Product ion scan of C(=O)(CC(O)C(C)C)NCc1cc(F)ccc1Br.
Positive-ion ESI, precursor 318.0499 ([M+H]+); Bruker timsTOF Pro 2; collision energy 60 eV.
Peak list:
strong (>30%): 107.0299 [C7H4F+] 108.0378 [C7H5F+] 186.9560 [C7H5BrF+]
Ion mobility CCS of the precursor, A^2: 163.4
